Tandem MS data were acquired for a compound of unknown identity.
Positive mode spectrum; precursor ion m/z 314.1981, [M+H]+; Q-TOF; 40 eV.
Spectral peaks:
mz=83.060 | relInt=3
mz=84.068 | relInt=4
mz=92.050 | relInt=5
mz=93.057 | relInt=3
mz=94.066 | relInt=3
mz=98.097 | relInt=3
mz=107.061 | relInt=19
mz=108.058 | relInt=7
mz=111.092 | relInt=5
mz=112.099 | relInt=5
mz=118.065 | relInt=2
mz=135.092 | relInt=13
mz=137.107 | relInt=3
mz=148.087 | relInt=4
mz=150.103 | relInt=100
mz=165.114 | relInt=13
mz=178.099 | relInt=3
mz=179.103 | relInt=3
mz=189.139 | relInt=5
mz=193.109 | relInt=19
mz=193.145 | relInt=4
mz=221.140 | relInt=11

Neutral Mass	313.1903
Formula	C17H23N5O
Smiles	CCN(Cc1ccccn1)C1CCCN(c2cnn(C)c2)C1=O
